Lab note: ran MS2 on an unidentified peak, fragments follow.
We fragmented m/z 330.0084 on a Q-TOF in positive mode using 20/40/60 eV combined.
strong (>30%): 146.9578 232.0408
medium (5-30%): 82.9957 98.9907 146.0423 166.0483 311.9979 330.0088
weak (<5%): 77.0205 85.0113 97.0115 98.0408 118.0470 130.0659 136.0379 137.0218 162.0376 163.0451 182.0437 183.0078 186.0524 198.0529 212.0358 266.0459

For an [M+H]+ ion, the uncharged species has mass 330.0084 - 1.0073 = 329.0011 Da.
Formula: C10H10F3NO4S2, +2.4 ppm, RDBE 5 (one of 92 candidates at 10 ppm).
Candidate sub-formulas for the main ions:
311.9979 C10H9F3NO3S2+, loss of water (H2O)
166.0483 C6H7F3NO+, loss of C4H4O3S2
118.0470 C5H6F2N+, loss of C5H5FO4S2
The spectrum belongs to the C10H10F3NO4S2 compound O=C(O)C1(C(F)(F)F)CCN(S(=O)(=O)c2cccs2)C1.
